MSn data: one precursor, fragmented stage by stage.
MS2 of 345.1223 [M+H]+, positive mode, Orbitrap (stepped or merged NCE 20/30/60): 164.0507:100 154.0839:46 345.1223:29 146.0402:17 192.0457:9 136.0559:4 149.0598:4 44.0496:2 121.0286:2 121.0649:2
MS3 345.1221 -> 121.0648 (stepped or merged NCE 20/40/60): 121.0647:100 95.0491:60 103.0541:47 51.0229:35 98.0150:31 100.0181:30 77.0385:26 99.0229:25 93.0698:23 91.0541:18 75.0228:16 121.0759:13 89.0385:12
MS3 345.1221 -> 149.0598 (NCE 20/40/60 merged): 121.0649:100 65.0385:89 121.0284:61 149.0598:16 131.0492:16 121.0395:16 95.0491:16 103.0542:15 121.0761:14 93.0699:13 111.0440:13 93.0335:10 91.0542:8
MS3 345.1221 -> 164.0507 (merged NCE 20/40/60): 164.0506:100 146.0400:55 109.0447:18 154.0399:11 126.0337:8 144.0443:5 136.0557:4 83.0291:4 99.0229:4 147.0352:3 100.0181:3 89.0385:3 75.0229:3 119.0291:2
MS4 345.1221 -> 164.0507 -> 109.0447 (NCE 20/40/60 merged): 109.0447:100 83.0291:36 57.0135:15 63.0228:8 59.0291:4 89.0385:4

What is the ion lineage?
C16H17F4N2O2+ -(C8H8F4N2O)-> C8H9O+
C16H17F4N2O2+ -(C7H8F4N2)-> C9H9O2+
C16H17F4N2O2+ -(C7H10F3NO)-> C9H7FNO+ -(C2HNO)-> C7H6F+
{"formula": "C16H16F4N2O2", "smiles": "O=C1Nc2ccc(F)cc2C1CC(=O)N1CCCC(C(F)(F)F)C1"}
